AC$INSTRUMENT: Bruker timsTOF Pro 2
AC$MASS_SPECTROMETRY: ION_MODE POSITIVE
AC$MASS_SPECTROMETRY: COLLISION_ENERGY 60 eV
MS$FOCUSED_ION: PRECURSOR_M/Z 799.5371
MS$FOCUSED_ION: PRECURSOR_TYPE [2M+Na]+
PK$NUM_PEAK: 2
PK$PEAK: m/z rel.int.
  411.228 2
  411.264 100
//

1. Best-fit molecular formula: C23H36N2O3
